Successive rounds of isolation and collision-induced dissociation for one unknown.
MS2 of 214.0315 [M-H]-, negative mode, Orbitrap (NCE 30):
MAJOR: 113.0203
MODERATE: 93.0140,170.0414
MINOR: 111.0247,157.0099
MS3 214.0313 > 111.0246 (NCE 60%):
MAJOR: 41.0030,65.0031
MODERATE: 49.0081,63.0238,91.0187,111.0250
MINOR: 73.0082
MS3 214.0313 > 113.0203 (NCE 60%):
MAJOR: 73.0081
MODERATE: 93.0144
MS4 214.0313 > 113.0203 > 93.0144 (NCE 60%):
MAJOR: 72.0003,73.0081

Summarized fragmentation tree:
C9H6F2NO3- -(C3H3NO3)-> C6H3F2- -(FH)-> C6H2F-
formula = C9H7F2NO3
smiles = c1(C(=O)NCC(=O)O)cc(F)cc(F)c1
